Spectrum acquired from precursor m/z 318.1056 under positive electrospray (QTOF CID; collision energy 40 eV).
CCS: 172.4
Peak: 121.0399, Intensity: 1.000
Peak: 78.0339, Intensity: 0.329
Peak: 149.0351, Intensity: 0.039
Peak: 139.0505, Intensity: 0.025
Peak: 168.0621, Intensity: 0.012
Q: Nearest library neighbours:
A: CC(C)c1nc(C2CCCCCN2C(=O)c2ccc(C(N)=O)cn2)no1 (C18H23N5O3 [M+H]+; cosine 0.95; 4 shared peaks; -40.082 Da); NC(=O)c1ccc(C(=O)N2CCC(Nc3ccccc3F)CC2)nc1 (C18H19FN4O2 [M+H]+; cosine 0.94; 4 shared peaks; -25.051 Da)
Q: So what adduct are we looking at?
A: [M+H]+
Q: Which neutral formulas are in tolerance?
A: C16H13F2N3O2 (+2.3 ppm), C10H16ClN7O3 (-6.3 ppm), C15H15N3O5 (-9.0 ppm); 54 CHNOPSFCl formulas within 10 ppm
Q: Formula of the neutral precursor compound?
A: C16H13F2N3O2
Q: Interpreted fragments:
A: 149.0351 C7H5N2O2+; 121.0399 C6H5N2O+; 78.0339 C5H4N+
Q: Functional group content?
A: amide; benzene ring; pyridine; aryl fluoride
Q: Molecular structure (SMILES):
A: Fc1cc(F)c2c(c1)N(C(=O)c1ccc(C(N)=O)cn1)CCC2
